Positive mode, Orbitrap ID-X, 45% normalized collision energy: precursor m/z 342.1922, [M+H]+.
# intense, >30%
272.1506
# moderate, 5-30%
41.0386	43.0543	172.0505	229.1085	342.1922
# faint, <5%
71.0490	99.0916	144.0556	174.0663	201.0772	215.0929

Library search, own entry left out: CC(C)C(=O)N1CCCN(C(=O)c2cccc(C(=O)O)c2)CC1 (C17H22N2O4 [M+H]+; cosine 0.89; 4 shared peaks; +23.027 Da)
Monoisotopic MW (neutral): 341.1852
Which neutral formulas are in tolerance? C18H31NOS2 (+0.6 ppm), C18H23N5O2 (-0.7 ppm), C15H32FNO2S2 (-2.7 ppm), C15H29F2NO3S (+3.8 ppm), C15H24FN5O3 (-4.1 ppm); 15 CHNOPSFCl formulas within 5 ppm
Proposed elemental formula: C18H23N5O2
Translate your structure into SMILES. CC(C)C(=O)N1CCCN(C(=O)c2ccnc(-n3ccnc3)c2)CC1
